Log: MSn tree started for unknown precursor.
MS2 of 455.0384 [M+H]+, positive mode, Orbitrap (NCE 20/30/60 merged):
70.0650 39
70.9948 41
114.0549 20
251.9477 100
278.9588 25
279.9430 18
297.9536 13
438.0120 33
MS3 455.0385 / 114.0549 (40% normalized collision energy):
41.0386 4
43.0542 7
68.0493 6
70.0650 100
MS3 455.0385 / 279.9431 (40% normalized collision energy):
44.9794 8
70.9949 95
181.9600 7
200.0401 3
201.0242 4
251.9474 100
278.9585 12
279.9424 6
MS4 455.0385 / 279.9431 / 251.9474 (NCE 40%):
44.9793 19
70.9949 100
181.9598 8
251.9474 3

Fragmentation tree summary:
C17H20BrN4O4S+, minus C12H12BrN3O2S gives C5H8NO2+
C17H20BrN4O4S+, minus C6H13N3O3 gives C11H7BrNOS+, minus CO gives C10H7BrNS+
Formula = C17H19BrN4O4S
Smiles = NC(=O)NCCCC(NC(=O)Cc1csc(-c2cccc(Br)c2)n1)C(=O)O
